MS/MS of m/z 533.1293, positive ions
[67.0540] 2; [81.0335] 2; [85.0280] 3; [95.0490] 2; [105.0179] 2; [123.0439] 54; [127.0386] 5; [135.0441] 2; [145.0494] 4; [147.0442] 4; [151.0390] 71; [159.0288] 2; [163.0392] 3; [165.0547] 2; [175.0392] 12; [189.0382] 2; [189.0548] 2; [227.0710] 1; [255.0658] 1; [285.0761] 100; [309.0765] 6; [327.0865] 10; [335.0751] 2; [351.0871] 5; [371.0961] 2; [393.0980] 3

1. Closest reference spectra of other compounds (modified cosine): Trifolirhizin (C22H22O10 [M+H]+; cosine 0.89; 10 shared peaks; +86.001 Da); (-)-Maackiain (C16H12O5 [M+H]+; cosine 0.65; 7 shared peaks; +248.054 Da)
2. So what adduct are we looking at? [M+H]+
3. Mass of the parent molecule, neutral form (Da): 532.1217
4. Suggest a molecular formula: C25H24O13
5. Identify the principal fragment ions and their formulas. 285.0761 C16H13O5+, 151.0390 C8H7O3+, 123.0439 C7H7O2+
6. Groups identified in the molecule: carboxylic acid; ester; alcohol; glycoside; benzene ring
7. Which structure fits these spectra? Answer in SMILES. O=C(O)CC(=O)OCC1OC(Oc2ccc3c(c2)OCC2c4cc5c(cc4OC32)OCO5)C(O)C(O)C1O
8. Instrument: Orbitrap ID-X
9. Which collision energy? stepped or merged NCE 15/20/60
